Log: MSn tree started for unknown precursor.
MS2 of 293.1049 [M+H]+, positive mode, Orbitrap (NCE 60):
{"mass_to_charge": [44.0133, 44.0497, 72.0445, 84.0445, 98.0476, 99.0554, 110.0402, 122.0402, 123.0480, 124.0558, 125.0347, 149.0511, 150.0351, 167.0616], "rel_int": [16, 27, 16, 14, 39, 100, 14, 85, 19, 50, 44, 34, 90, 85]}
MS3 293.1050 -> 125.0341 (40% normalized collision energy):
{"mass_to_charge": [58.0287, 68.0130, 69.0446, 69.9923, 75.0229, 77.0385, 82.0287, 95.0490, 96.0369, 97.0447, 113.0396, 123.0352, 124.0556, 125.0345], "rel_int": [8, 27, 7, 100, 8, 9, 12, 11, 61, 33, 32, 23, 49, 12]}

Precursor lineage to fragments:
C13H14FN4O3+ -(C8H9FN2O)-> C5H5N2O2+
1. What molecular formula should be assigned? C13H13FN4O3
2. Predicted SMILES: Cc1cc(NC(=O)CNc2ccc(F)c(C(N)=O)c2)no1
